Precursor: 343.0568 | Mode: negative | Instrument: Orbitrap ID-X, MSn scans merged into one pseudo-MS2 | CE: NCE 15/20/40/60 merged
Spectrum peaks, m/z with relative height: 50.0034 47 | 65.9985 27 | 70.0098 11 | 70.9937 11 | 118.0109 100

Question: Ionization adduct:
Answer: [M-H]-
Question: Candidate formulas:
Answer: C14H14F2N2O4S (-0.5 ppm), C12H16F3O6P (+1.2 ppm), C9H15ClF2N6O2S (+2.0 ppm), C13H13FN2O8 (-4.4 ppm), C17H8N6O3 (-5.0 ppm); 60 CHNOPSFCl formulas within 5 ppm
Question: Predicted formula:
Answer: C14H14F2N2O4S
Question: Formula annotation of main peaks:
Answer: 118.0109 C4H2F2NO-; 65.9985 C3NO-; 50.0034 C3N-
Question: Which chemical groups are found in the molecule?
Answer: sulfonamide; benzene ring
Question: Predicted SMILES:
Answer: O=S(=O)(NCc1cc(C(F)F)on1)c1ccc2c(c1)CCCO2
